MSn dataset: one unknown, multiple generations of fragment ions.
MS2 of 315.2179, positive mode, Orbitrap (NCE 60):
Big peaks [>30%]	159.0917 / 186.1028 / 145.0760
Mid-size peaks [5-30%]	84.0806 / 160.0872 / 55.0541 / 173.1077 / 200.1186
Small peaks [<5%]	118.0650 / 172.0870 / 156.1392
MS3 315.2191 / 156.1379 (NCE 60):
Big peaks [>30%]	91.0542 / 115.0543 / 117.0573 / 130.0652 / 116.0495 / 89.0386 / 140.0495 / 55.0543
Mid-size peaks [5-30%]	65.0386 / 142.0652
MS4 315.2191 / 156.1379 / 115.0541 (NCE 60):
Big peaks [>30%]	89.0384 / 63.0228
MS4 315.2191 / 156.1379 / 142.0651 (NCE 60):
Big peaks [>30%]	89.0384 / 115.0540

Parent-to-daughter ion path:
C18H27N4O+, minus C9H9N3 gives C9H18NO+, minus H11NO gives C9H7+
1. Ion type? [M+H]+
2. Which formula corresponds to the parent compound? C18H26N4O
3. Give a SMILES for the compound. Cc1ccc2ncnc(N3CCN(CC(C)(C)O)CC3C)c2c1
